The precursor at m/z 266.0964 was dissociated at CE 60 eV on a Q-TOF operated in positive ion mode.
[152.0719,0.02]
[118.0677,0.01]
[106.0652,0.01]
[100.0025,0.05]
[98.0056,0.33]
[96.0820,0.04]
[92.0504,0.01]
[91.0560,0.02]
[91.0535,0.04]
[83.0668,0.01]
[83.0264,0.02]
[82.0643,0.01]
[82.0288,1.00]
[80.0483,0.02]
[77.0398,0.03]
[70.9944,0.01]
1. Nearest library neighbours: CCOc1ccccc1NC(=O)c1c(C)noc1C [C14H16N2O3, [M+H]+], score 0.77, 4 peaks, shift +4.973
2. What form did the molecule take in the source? [M+H]+
3. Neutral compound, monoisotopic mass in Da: 265.0885
4. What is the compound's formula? C12H15N3O2S
5. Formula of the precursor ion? C12H16N3O2S+
6. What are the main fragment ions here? 98.0056 C4H4NS+, 96.0820 C6H10N+, 82.0288 C4H4NO+
7. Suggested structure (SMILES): Cc1noc(C(C)C)c1C(=O)NCc1nccs1
